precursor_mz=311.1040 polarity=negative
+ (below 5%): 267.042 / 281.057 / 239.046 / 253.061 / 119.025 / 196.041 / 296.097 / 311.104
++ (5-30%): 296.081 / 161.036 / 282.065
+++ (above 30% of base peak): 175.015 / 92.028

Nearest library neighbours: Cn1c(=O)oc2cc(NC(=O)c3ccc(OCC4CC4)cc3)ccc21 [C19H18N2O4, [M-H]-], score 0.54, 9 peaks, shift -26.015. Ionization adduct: [M-H]-. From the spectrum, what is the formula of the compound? C17H16N2O4. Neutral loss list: CH3 (a methyl radical) to 296.081. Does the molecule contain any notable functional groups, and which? amide; benzene ring. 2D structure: CCOc1cccc(C(=O)Nc2ccc3c(c2)oc(=O)n3C)c1. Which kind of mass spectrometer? Bruker timsTOF Pro 2. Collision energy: 40 eV. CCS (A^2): 180.3.
